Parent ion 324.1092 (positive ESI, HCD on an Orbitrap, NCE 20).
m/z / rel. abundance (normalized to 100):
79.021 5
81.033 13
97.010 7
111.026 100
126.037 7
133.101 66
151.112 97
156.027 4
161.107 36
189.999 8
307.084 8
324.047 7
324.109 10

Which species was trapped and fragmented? [M+H]+. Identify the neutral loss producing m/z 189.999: C10H14. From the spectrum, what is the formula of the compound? C16H21NO2S2. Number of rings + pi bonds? 7. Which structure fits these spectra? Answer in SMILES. Cc1cc(C)c(C)c(S(=O)(=O)NCCc2ccsc2)c1C.
